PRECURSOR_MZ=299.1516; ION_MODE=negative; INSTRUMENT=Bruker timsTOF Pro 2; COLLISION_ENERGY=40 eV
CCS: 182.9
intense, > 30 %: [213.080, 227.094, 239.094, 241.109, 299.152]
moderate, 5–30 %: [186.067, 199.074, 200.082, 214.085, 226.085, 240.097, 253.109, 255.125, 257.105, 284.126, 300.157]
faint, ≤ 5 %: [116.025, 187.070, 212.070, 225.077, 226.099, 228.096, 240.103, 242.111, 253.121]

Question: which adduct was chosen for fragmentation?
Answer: [M-H]-
Question: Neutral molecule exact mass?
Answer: 300.1586
Question: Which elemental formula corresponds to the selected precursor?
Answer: C16H19N4O2-
Question: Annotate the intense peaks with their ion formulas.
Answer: 239.094 C13H11N4O-; 227.094 C12H11N4O-; 213.080 C11H9N4O-
Question: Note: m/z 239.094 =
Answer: C13H11N4O-
Question: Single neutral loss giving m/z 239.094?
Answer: C3H8O
Question: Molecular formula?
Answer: C16H20N4O2
Question: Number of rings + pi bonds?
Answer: 9
Question: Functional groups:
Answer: aniline nitrogen; pyridine; morpholine; pyrimidine
Question: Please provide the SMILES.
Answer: CCc1cc(=O)[nH]c(-c2ccc(N3CCOCC3C)nc2)n1
